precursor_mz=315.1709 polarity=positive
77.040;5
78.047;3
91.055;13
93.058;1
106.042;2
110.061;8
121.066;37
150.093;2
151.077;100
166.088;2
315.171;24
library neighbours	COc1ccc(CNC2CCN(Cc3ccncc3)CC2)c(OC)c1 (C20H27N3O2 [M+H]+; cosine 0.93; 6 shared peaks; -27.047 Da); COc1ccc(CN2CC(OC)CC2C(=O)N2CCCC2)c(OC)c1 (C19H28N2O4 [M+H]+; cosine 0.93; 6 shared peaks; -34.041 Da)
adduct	[M+H]+
formula	C18H22N2O3
groups	methoxy, secondary amine, benzene ring, pyridine
smiles	c1ccc(C2OCCC2NCc2ccc(OC)cc2OC)cn1
instrument	Bruker timsTOF Pro 2
collision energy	stepped 20/40/60 eV
ccs	168.3
